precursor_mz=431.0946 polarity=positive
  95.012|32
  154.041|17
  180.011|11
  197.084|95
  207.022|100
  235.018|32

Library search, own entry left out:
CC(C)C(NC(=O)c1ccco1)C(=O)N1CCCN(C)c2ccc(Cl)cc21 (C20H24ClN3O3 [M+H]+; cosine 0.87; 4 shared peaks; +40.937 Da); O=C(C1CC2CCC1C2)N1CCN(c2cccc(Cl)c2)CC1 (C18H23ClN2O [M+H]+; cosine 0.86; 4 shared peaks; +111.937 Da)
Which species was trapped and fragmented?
[M+H]+
MolecularFormula:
C20H19ClN4O3S
Unsaturation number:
13
Inferred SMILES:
O=C(Nc1nc(CC(=O)N2CCN(c3cccc(Cl)c3)CC2)cs1)c1ccco1
MS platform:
Orbitrap ID-X
Energy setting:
NCE 45%
